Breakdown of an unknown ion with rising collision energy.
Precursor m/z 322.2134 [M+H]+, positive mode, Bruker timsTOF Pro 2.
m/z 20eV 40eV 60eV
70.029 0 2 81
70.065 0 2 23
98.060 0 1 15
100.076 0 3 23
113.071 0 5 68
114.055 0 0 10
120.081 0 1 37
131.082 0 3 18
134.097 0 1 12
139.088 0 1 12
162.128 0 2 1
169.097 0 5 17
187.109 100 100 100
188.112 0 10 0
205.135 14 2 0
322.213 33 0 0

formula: C17H27N3O3
smiles: CCN(CCNC(=O)N1CCOCC1CO)c1ccccc1C
name: (3S)-N-{2-[ethyl(2-methylphenyl)amino]ethyl}-3-(hydroxymethyl)morpholine-4-carboxamide
